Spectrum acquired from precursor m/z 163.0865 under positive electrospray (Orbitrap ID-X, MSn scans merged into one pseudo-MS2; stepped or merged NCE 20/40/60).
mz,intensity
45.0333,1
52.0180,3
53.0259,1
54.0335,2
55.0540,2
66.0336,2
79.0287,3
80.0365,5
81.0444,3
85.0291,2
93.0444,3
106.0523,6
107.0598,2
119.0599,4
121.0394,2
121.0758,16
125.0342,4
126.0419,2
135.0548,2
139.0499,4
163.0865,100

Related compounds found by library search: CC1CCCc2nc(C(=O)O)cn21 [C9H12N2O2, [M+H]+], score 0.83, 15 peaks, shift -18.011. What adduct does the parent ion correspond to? [M+H-H2O]+. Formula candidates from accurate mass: C9H12N2O2 (-0.5 ppm), C4H13ClN6 (+4.3 ppm). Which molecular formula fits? C9H12N2O2. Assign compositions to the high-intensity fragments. 121.0758 C7H9N2+, 106.0523 C6H6N2+, 80.0365 C4H4N2+. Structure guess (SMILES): CC1CCCc2ncc(C(=O)O)n21.
